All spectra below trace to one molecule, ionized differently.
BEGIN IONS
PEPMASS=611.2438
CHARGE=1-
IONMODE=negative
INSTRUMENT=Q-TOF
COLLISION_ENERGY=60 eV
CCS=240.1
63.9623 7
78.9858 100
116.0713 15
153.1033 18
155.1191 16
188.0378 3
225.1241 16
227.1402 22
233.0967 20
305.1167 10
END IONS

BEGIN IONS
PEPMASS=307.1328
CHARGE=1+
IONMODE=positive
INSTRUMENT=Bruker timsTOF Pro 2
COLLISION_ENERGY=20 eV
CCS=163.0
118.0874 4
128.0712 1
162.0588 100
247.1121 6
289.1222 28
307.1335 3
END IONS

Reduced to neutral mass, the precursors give 306.1255 from 611.2438 as [2M-H]-, 306.1255 from 307.1328 as [M+H]+.
Identify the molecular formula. C12H22N2O5S. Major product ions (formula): from the [M+H]+ precursor, 289.1222 C12H21N2O4S+, 247.1121 C10H19N2O3S+, 162.0588 C6H12NO2S+, 118.0874 C5H12NO2+. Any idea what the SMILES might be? CCN(CCC(=O)O)C(=O)C1CCCCN1S(C)(=O)=O.
